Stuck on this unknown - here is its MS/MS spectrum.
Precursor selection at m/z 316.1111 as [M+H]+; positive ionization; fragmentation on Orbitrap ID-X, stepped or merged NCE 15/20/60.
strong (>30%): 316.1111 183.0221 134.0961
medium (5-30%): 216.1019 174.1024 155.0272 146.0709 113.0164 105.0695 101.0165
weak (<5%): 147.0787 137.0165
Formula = C16H17N3O2S
Smiles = Cc1ccc(N2CC(C(=O)Nc3nccs3)CC2=O)c(C)c1
